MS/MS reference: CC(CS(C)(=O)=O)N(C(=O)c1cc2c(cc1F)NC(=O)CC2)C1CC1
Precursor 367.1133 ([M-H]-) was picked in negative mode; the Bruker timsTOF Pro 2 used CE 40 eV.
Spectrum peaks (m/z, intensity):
strong [above 30% of base peak]: [78.9862 [CH3O2S-]	247.0894 [C13H12FN2O2-]]
medium [5-30%]: [63.9628 [O2S-]	164.0517 [C9H7FNO-]	163.0438]
weak [below 5%]: [204.0819	184.0639	162.0361 [C9H5FNO-]]
Collision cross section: 187.9
